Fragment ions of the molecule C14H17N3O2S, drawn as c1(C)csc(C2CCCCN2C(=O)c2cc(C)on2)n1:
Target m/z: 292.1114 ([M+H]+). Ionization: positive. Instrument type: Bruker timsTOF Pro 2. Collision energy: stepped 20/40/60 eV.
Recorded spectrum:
(100.022,0.11) [C4H6NS+]
(110.024,0.71) [C5H4NO2+]
(112.022,0.17) [C5H6NS+]
(137.030,0.13) [C7H7NS+]
(138.037,0.14) [C7H8NS+]
(166.069,0.23) [C9H12NS+]
(179.082,0.62) [C9H11N2O2+]
(292.112,1.00) [C14H18N3O2S+]
CCS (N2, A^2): 164.4
